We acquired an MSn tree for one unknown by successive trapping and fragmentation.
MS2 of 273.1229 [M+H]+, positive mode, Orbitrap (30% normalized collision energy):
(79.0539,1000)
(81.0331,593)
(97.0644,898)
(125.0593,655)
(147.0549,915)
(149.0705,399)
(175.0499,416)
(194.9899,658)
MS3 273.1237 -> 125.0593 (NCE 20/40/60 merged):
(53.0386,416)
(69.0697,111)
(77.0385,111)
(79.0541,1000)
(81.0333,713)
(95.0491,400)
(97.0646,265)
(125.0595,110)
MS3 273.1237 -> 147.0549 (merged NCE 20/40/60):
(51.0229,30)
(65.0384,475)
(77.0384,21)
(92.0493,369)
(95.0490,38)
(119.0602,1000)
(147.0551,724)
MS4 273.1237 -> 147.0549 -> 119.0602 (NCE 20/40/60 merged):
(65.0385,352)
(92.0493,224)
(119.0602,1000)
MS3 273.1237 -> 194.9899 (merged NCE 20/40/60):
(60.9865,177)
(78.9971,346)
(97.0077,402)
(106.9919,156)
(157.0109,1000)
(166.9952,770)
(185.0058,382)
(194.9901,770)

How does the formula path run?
C15H17N2O3+ -(C8H8N2O)-> C7H9O2+
C15H17N2O3+ -(C7H10O2)-> C8H7N2O+ -(CO)-> C7H7N2+
formula	C15H16N2O3
smiles	C1(=O)CN(C(=O)C2CC3CCC2O3)c2ccccc2N1
